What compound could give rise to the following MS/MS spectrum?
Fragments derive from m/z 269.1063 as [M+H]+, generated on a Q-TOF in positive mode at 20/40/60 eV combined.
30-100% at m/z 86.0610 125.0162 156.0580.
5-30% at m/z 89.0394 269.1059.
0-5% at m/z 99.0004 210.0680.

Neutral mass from [M+H]+: 269.1063 - 1.0073 = 268.0990 Da.
Elemental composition C13H17ClN2O2 (+4.4 ppm, RDBE 6), picked from 23 formulas within 10 ppm.
Major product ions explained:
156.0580 C8H11ClN+, loss of C5H7NO2
125.0162 C7H6Cl+, loss of C6H12N2O2; chlorobenzyl
89.0394 C7H5+, loss of C6H13ClN2O2
86.0610 C4H8NO+, loss of C9H10ClNO
Likely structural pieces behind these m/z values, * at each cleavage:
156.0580 *N(C)Cc1ccccc1Cl
125.0162 *Cc1ccccc1Cl
89.0394 *Cc1ccccc1*
86.0610 *C1COCCN1
Answer: C13H17ClN2O2, CN(Cc1ccccc1Cl)C(=O)C1COCCN1
